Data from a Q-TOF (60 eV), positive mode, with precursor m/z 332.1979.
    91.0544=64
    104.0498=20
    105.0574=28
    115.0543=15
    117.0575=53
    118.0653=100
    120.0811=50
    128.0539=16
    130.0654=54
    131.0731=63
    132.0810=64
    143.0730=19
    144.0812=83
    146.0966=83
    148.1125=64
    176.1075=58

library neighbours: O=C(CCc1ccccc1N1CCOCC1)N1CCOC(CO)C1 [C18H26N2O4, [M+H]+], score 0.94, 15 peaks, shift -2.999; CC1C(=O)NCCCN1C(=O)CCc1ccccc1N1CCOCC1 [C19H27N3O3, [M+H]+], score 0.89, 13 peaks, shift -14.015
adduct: [M+H]+
candidate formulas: C13H28F3N3OS (+0.3 ppm), C11H25N9OS (+1.0 ppm), C18H25N3O3 (+3.1 ppm), C18H25F4N (-5.1 ppm), C14H29F3NO2P (+5.5 ppm); 24 CHNOPSFCl formulas within 10 ppm
formula: C18H25N3O3
fragments: 176.1075 C11H14NO+; 148.1125 C10H14N+; 146.0966 C10H12N+; 144.0812 C10H10N+; 132.0810 C9H10N+; 131.0731 C9H9N+; 118.0653 C8H8N+; 91.0544 C7H7+
smiles: CC1CN(C(=O)CCc2ccccc2N2CCOCC2)CC(=O)N1
